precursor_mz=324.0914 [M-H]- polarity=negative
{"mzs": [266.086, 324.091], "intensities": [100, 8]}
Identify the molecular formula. C15H19NO5S
Peak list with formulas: 266.086 C13H16NO3S-
Canonical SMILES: Cc1cc(C(=O)N2CC[S+]([O-])CC2)cc(C)c1OCC(=O)O
Instrument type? Orbitrap ID-X
Which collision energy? 15% (normalized)
